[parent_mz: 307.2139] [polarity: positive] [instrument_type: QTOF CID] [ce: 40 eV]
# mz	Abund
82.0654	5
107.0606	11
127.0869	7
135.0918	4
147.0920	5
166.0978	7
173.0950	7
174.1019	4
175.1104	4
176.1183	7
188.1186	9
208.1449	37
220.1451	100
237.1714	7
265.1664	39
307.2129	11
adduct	[M+H]+
formula	C16H26N4O2
groups	lactam; methoxy; piperazine; pyrimidine
smiles	COCc1nc(C)cc(N2CC(=O)N(C(C)C)C(C)(C)C2)n1
name	4-[2-(methoxymethyl)-6-methylpyrimidin-4-yl]-6,6-dimethyl-1-(propan-2-yl)piperazin-2-one
